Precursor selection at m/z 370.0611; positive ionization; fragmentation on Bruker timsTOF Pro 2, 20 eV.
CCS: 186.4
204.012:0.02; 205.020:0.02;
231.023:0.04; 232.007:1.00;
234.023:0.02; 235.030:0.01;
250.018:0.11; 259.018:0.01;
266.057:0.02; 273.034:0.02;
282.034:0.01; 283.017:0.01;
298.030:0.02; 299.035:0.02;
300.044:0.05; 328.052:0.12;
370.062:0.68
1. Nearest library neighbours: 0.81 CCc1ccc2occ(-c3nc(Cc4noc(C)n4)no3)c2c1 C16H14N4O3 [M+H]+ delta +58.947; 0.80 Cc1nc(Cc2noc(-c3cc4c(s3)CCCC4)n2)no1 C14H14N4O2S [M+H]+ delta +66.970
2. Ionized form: [M+H]+
3. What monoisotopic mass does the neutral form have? 369.0532
4. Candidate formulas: C17H17Cl2NO4 (+1.0 ppm), C16H11N5O4S (+1.8 ppm), C21H8FN3O3 (-3.1 ppm), C15H16Cl2F3NO2 (+7.6 ppm), C12H4F5N9 (+7.7 ppm); 149 CHNOPSFCl formulas within 10 ppm
5. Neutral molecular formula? C16H11N5O4S
6. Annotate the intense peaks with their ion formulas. 328.052 C14H10N5O3S+
7. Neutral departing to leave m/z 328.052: C2H2O
8. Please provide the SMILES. Cc1nc(Cc2noc(-c3csc(-c4ccc5c(c4)OCO5)n3)n2)no1
